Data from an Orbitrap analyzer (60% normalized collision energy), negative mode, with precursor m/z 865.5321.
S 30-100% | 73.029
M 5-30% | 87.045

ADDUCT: [M-H]-
FORMULA: C47H78O14
FRAGMENTS: 87.045 C4H7O2-, 73.029 C3H5O2-
RDBE: 9
CLASS: Fatty Acyls / Fatty acids and conjugates
NP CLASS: Polyketides > Polyethers
SMILES: COC1CCC(OC2CC(C3(C)CCC4(CC(O)C(C)C(C(C)C=C(C)C(=O)C(C)CC(C)C(=O)O)O4)O3)OC3(OC(C4OC(O)(CO)C(C)CC4C)CC3C)C2C)OC1C
NAME: Dianemycin
MAIN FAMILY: Streptomycetaceae
